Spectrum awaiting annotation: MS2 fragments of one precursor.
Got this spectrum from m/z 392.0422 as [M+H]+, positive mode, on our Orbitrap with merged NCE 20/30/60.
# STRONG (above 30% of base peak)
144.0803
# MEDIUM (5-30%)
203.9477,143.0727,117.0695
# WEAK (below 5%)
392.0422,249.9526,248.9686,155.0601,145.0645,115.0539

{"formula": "C17H18BrN3OS", "class": "Indoles", "smiles": "CC(C)c1sc(Br)nc1C(=O)NCCc1c[nH]c2ccccc12"}
